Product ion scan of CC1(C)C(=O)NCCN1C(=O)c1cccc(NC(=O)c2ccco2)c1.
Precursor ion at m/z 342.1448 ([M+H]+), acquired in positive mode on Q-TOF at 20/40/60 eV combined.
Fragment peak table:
       M/Z  INTENSITY
    95.013        245
   130.066        157
   131.050         39
   158.061        129
   186.056        182
   213.067        132
   214.051        999
   257.093        790
   271.109        173
   299.104         89
   314.150        421
   342.146        100
CCS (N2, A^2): 184.1
